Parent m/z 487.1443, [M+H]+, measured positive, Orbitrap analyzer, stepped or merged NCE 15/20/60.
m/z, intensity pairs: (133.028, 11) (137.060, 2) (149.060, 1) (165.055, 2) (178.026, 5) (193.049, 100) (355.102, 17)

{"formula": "C21H26O13", "class": "Phenylpropanoids and polyketides / Coumarins and derivatives", "smiles": "COc1cc2ccc(=O)oc2cc1OC1OC(COC2OCC(O)C(O)C2O)C(O)C(O)C1O", "name": "Fabiatrin", "main_family": "Asteraceae"}
